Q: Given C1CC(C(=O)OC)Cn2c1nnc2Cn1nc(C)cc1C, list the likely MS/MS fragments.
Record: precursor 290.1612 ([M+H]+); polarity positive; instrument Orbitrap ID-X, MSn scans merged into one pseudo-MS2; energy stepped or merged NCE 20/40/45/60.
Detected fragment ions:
290.1617 (int. 100)
134.0712 (int. 45)
109.0759 (int. 41)
182.0925 (int. 32)
194.0925 (int. 22)
122.0712 (int. 21)
93.0446 (int. 21)
135.0791 (int. 13)
150.0662 (int. 13)
42.0338 (int. 10)
55.0177 (int. 6)
82.0650 (int. 6)
95.0603 (int. 4)
66.0338 (int. 4)
162.0662 (int. 4)
96.0443 (int. 4)
56.0494 (int. 3)
68.0493 (int. 3)
136.0869 (int. 2)
